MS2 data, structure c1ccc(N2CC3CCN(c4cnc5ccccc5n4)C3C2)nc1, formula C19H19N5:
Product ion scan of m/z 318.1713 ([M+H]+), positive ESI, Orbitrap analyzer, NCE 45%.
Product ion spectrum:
> 67.0539 [10%] C5H7+
> 79.0539 [8%] C6H7+
> 95.0600 [6%] C5H7N2+
> 105.0696 [17%]
> 107.0601 [22%] C6H7N2+
> 119.0601 [3%] C7H7N2+
> 121.0757 [3%] C7H9N2+
> 131.0601 [4%] C8H7N2+
> 145.0758 [6%] C9H9N2+
> 146.0710 [13%] C8H8N3+
> 147.0550 [3%]
> 158.0710 [8%] C9H8N3+
> 171.0916 [6%] C11H11N2+
> 173.1071 [44%] C11H13N2+
> 182.0711 [3%] C11H8N3+
> 183.0918 [5%] C12H11N2+
> 196.0867 [5%] C12H10N3+
> 212.1181 [3%] C13H14N3+
> 224.1180 [100%] C14H14N3+
> 318.1707 [6%] C19H20N5+
